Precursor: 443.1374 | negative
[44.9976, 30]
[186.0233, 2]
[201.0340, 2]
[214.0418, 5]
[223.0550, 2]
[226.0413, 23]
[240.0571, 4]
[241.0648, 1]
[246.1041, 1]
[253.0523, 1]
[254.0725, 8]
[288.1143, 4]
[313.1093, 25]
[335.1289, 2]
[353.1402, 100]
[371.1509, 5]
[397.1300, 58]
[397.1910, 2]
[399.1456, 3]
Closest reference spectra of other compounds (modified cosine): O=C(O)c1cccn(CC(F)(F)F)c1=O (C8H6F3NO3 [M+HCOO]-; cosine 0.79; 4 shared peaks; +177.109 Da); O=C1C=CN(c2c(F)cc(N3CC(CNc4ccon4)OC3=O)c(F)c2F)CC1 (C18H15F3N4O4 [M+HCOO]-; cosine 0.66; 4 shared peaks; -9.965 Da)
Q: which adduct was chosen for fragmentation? [M+HCOO]-
Possible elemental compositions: C20H19FN4O4 (+0.4 ppm), C14H24ClF5N2O3 (-0.9 ppm), C13H25F3O10 (-2.0 ppm), C16H23F4N2O3P (+2.4 ppm); 77 CHNOPSFCl formulas within 5 ppm
What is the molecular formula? C20H19FN4O4
Give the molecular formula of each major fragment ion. 397.1300 C20H18FN4O4-; 371.1509 C19H20FN4O3-; 353.1402 C19H18FN4O2-; 214.0418 C11H5FN3O-; 44.9976 CHO2-
Class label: Quinoline carboxylic acids
Can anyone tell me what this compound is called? Finafloxacin
Proposed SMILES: N#Cc1c(N2CC3NCCOC3C2)c(F)cc2c(=O)c(C(=O)O)cn(C3CC3)c12
Instrument: Orbitrap ID-X, MSn scans merged into one pseudo-MS2
Which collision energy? merged NCE 15/20/40/60
